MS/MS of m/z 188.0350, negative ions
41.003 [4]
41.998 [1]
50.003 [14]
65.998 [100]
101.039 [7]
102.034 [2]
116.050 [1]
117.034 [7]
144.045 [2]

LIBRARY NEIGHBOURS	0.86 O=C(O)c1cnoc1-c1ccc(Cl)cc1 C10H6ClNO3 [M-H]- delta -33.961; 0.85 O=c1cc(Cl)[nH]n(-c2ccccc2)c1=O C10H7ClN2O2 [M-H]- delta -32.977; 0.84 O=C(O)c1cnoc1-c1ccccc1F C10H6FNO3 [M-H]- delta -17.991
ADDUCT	[M-H]-
NEUTRAL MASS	189.0426
FORMULA	C10H7NO3
FRAGMENTS	65.998 C3NO-, 50.003 C3N-
GROUPS	carboxylic acid; benzene ring
SMILES	O=C(O)c1cnoc1-c1ccccc1
NAME	5-Phenylisoxazole-4-carboxylic acid
INSTRUMENT	Orbitrap ID-X
COLLISION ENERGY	NCE 60
